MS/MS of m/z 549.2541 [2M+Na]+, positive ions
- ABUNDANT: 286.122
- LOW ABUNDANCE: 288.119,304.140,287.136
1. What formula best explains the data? C15H18FNO2
2. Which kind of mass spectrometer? Bruker timsTOF Pro 2
3. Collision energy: 20 eV
4. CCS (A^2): 233.5
